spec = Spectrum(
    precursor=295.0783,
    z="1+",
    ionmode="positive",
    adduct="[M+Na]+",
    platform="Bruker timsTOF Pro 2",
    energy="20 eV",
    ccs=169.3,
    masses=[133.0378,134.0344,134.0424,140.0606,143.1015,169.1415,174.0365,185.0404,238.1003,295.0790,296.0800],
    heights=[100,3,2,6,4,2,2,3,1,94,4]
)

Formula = C11H11F3N4O
Groups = nitrile, urea, pyridine, trifluoromethyl
Smiles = N#CCCCNC(=O)Nc1cc(C(F)(F)F)ccn1
